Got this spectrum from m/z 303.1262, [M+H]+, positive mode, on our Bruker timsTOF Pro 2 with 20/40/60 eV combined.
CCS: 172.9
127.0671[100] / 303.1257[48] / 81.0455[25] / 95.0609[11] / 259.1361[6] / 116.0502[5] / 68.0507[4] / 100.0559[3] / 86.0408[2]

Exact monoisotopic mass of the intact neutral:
302.1179
What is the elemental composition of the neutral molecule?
C15H15FN4O2
Which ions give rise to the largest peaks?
259.1361 C14H16FN4+; 127.0671 C6H8FN2+; 95.0609 C5H7N2+
Which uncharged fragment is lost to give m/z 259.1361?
CO2
RDB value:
10
Identify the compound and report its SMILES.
c1(C)ccccc1-c1noc(=O)n1Cc1cnn(CCF)c1
Structure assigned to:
4-{[1-(2-fluoroethyl)-1H-pyrazol-4-yl]methyl}-3-(2-methylphenyl)-4,5-dihydro-1,2,4-oxadiazol-5-one
